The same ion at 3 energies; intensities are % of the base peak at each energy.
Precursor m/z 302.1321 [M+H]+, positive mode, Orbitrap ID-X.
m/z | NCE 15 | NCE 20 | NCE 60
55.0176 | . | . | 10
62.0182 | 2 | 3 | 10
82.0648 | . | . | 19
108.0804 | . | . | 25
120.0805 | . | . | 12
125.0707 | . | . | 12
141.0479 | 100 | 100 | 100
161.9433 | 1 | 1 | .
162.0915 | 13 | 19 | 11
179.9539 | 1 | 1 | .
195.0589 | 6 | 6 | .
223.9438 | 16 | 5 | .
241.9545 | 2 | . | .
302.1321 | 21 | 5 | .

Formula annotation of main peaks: 162.0915 C10H12NO+; 141.0479 C6H9N2S+; 120.0805 C8H10N+; 108.0804 C7H10N+; 62.0182 C2H6S+
Deduce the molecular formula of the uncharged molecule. C16H19N3OS
Best-matching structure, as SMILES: Cc1cccc(NC(=O)CCSc2nc(C)cc(C)n2)c1
